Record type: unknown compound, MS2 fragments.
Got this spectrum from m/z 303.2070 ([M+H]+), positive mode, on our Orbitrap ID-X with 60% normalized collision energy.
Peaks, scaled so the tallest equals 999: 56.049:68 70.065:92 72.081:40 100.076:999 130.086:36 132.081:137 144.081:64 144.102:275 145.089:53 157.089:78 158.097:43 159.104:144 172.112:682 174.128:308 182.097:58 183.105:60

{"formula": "C18H26N2O2", "smiles": "c12ccc(C)cc1c(C)c(C)n2CC(O)CN1CCOCC1"}
